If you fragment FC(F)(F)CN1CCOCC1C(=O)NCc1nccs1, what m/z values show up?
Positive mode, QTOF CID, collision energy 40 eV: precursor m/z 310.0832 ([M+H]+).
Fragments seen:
strong, > 30 %: [168.0635 [C6H9F3NO+]]
medium, 5–30 %: [140.0686 [C5H9F3N+], 138.0529 [C5H7F3N+], 112.0373 [C3H5F3N+]]
weak, ≤ 5 %: [150.0532 [C6H7F3N+], 92.0312 [C3H4F2N+]]
CCS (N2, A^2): 162.2
